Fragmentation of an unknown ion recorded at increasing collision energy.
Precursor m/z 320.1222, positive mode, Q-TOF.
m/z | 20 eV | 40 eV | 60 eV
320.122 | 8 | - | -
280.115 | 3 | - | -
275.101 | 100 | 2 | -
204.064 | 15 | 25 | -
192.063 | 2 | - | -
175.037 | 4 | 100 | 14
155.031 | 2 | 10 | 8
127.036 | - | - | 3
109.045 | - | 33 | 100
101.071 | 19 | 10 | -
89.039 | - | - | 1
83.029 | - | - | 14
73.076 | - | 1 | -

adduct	[M+H]+
fragments	275.101 C12H14F3N2O2+; 204.064 C9H9F3NO+; 175.037 C8H6F3O+; 101.071 C4H9N2O+
formula	C13H16F3N3O3
smiles	CN(CC(N)=O)CC(=O)NCc1ccccc1OC(F)(F)F
